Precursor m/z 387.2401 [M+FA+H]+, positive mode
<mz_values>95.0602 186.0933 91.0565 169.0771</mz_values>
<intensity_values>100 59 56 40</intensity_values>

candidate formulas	C17H29FN4O2 (-0.3 ppm), C20H28N4O (+3.0 ppm), C12H32N6O3S (+5.0 ppm), C15H34FN2O3P (-5.2 ppm), C17H34F2O2S (+7.6 ppm); 20 CHNOPSFCl formulas within 10 ppm
formula	C20H28N4O
fragments	186.0933 C12H12NO+, 95.0602 C5H7N2+
smiles	CCN(Cc1cnn(C)c1)C(=O)C1CCN(Cc2ccccc2)CC1
name	1-benzyl-N-ethyl-N-[(1-methyl-1H-pyrazol-4-yl)methyl]piperidine-4-carboxamide
instrument	Bruker timsTOF Pro 2
collision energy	60 eV
ccs	194.4
